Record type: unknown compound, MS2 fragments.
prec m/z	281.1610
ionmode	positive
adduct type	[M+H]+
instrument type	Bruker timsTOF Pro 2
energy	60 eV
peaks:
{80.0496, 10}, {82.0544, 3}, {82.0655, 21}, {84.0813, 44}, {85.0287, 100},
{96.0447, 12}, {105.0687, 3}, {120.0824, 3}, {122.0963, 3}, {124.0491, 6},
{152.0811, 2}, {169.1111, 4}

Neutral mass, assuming [M+H]+: 281.1610 - 1.0073 = 280.1537 Da.
Exam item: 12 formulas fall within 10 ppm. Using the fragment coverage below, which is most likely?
C13H20N4O3 +0.7 ppm, 100%
C11H25N2O4P -5.2 ppm, 85%
C11H19F3N4O +9.4 ppm, 93%
Fragment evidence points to C13H20N4O3; deviation +0.7 ppm, 6 rings plus double bonds.
Reading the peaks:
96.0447 C5H6NO+, loss of C8H15N3O2
85.0287 C4H5O2+, loss of C9H16N4O
84.0813 C5H10N+, loss of C8H11N3O3; tetrahydropyridinium (piperidine type)
82.0655 C5H8N+, loss of C8H13N3O3
80.0496 C5H6N+, loss of C8H15N3O3
ID: CCOC1CC1C(=O)N1CCC(n2cn[nH]c2=O)CC1  FORMULA: C13H20N4O3
